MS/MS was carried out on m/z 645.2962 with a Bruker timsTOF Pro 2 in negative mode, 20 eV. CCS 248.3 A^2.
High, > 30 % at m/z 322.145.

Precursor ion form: [2M-H]-. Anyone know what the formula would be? C20H21NO3. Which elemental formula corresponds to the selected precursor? C40H41N2O6-. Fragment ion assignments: 322.145 C20H20NO3-.
